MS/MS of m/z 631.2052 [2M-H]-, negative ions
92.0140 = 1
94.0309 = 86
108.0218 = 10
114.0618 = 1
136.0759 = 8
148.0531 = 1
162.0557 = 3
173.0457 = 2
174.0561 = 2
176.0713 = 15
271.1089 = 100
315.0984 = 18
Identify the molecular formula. C16H16N2O5. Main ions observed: 315.0984 C16H15N2O5-; 271.1089 C15H15N2O3-; 176.0713 C10H10NO2-; 136.0759 C8H10NO-; 94.0309 C5H4NO-. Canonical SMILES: O=C(O)C1CCCN1C(=O)c1ccc(Cn2ccccc2=O)o1. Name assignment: 1-{5-[(2-oxo-1,2-dihydropyridin-1-yl)methyl]furan-2-carbonyl}pyrrolidine-2-carboxylic acid. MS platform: Bruker timsTOF Pro 2. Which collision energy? 60 eV. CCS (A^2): 235.6.
